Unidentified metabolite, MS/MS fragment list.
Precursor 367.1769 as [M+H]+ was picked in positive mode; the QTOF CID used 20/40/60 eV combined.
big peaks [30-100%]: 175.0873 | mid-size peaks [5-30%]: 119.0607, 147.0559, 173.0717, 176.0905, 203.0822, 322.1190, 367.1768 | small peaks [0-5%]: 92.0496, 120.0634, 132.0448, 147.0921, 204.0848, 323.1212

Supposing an [M+H]+ ion, M works out to 367.1769 - 1.0073 = 366.1696 Da.
Entry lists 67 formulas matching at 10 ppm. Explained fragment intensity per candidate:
C13H22N10OS -0.7 ppm, 93%
C20H22N4O3 +1.2 ppm, 95%
C15H23ClN8O +3.5 ppm, 91%
C14H23N8O2P +4.0 ppm, 91%
Assigned: C20H22N4O3; ppm error +1.2; rings + double bonds 12.
Taking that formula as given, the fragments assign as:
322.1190 C18H16N3O3+, loss of dimethylamine or ethylamine (C2H7N)
203.0822 C11H11N2O2+, loss of C9H12N2O
175.0873 C10H11N2O+, loss of C10H12N2O2
173.0717 C10H9N2O+, loss of C10H14N2O2
147.0559 C8H7N2O+, loss of C12H16N2O2
119.0607 C7H7N2+, loss of C13H16N2O3
Portions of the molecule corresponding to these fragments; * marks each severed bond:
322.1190 *C(=O)c1cccc(NC(=O)Cn2c(=O)n(CC)c3ccccc32)c1
203.0822 *C(=O)Cn1c(=O)n(CC)c2ccccc21
175.0873 *Cn1c(=O)n(CC)c2ccccc21
173.0717 *Cn1c(=O)n(CC)c2ccccc21
Pretty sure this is CCNC(=O)c1cccc(NC(=O)Cn2c(=O)n(CC)c3ccccc32)c1 - formula checks out as C20H22N4O3.
